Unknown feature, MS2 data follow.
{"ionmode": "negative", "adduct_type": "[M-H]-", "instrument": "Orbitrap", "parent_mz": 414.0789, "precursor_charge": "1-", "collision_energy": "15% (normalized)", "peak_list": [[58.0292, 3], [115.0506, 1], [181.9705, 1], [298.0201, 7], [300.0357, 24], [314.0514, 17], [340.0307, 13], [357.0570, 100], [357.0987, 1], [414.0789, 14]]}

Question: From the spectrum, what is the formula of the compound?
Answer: C19H18ClN5O2S
Question: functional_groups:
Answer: amide; urea; thioether; benzene ring; aryl chloride
Question: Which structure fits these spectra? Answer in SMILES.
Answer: CNC(=O)NC(=O)CSc1nnc(Cc2ccccc2)n1-c1ccc(Cl)cc1
